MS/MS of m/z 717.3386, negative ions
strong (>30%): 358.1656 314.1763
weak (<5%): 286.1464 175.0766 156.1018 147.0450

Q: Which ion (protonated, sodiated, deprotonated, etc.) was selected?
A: [2M-H]-
Q: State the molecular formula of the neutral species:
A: C20H25NO5
Q: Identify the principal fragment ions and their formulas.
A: 358.1656 C20H24NO5-; 314.1763 C19H24NO3-; 286.1464 C17H20NO3-; 156.1018 C8H14NO2-; 147.0450 C9H7O2-
Q: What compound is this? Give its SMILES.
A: O=C(O)CCC1CCCCN1C(=O)C1CC1c1ccc2c(c1)OCCO2
Q: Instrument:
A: Bruker timsTOF Pro 2
Q: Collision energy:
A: 60 eV
Q: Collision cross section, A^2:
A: 255.8
